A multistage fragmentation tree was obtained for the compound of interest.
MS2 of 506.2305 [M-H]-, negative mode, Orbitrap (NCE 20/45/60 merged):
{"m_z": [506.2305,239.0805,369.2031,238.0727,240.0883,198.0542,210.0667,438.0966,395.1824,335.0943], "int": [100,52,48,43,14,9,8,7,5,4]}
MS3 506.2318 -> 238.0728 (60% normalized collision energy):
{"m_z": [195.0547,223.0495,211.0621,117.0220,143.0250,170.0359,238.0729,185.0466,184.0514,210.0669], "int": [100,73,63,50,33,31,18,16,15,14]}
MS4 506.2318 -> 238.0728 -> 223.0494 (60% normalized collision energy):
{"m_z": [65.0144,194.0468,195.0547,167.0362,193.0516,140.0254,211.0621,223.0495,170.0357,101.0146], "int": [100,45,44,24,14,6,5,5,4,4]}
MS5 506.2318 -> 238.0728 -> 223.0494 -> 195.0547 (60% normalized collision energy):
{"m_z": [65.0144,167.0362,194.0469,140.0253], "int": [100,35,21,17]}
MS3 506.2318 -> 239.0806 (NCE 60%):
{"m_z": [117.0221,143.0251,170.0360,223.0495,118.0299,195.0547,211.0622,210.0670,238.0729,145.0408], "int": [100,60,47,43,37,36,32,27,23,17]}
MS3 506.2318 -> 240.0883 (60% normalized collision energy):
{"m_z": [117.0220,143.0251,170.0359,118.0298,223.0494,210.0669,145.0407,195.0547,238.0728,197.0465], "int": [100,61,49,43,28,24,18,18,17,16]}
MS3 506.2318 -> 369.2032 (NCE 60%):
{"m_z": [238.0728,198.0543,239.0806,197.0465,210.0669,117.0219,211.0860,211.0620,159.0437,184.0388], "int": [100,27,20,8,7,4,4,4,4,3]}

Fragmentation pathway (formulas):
C26H29FN7O3- -(C14H21FN2O2)-> C12H8N5O- -(CH3)-> C11H5N5O- -(CO)-> C10H5N5-
C26H29FN7O3- -(C14H20FN2O2)-> C12H9N5O-
C26H29FN7O3- -(C14H19FN2O2)-> C12H10N5O-
C26H29FN7O3- -(C7H4FNO)-> C19H25N6O2-
1. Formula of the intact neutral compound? C26H30FN7O3
2. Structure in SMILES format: CCN(CCO)CCCOc1ccc2c(Nc3cc(CC(=O)Nc4cccc(F)c4)[nH]n3)ncnc2c1
3. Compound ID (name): barasertib-HQPA
